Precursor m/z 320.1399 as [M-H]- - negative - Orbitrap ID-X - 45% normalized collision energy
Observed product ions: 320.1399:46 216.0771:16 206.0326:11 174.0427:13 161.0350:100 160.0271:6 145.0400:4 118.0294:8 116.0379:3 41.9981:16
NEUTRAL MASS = 321.1477
PRECURSOR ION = C19H18N3O2-
FRAGMENTS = 216.0771 C11H10N3O2-, 174.0427 C9H6N2O2-, 161.0350 C8H5N2O2-, 160.0271 C8H4N2O2-, 145.0400 C8H5N2O-, 116.0379 C7H4N2-, 41.9981 CNO-
DIAGNOSTIC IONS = 41.9981 = cyanate
FORMULA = C19H19N3O2
RDBE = 12
GROUPS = tertiary amine; benzene ring; pyrimidine
SMILES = O=c1[nH]c2ccccc2c(=O)n1CCN1CCc2ccccc2C1
